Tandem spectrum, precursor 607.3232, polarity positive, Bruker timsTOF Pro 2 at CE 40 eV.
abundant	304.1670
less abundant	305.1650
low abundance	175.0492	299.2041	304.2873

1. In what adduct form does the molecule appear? [2M+H]+
2. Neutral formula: C16H21N3O3
3. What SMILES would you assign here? c12nc(CO)[nH]c1cccc2C(=O)NC1CCC(CO)CC1
